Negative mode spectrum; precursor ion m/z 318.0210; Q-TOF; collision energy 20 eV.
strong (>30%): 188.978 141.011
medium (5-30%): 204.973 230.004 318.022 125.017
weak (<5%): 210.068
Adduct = [M-H]-
Formula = C12H14ClNO5S
Smiles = N1(S(=O)(=O)c2cc(Cl)ccc2C)CCOCC1C(=O)O
